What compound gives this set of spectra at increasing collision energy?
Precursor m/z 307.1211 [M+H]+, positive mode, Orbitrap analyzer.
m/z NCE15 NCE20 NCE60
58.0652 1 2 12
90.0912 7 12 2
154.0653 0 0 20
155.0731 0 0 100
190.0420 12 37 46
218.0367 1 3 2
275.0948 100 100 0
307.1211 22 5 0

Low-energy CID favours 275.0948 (C15H16ClN2O+), whereas high-energy CID favours 155.0731 (C11H9N+).
Question: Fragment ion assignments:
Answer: 275.0948 C15H16ClN2O+; 190.0420 C11H9ClN+; 155.0731 C11H9N+; 154.0653 C11H8N+; 90.0912 C4H12NO+; 58.0652 C3H8N+
Question: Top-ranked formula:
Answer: C16H19ClN2O2
Question: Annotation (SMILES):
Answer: c1cc(CC(=O)NCCCOC)n(-c2cccc(Cl)c2)c1
